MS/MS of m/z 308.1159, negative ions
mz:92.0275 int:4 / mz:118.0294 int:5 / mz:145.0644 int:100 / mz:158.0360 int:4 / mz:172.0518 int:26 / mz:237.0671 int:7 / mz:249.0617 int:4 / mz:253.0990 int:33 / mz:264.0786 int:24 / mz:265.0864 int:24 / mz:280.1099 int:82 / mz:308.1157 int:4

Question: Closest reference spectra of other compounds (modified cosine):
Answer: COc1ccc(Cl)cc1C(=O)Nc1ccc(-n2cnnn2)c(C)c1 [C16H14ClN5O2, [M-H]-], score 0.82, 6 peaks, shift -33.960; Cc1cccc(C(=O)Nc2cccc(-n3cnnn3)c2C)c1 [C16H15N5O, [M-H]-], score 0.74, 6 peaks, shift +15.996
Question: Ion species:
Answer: [M-H]-
Question: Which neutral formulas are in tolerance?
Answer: C10H21Cl2N7 (-1.2 ppm), C16H15N5O2 (+1.9 ppm), C8H16F5N5O2 (+2.5 ppm), C7H18F3N5O5 (-9.1 ppm); 33 CHNOPSFCl formulas within 10 ppm
Question: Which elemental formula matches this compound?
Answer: C16H15N5O2
Question: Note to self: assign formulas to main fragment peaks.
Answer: 118.0294 C7H4NO-
Question: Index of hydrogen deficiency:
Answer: 12
Question: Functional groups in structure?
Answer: amide, methoxy, benzene ring
Question: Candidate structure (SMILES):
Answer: COc1ccc(C(=O)Nc2ccc(-n3cnnn3)c(C)c2)cc1
Question: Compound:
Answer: 4-methoxy-N-[3-methyl-4-(1H-1,2,3,4-tetrazol-1-yl)phenyl]benzamide
Question: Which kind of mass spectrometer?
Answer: Bruker timsTOF Pro 2
Question: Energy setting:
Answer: 20/40/60 eV combined
Question: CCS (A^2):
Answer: 178.9
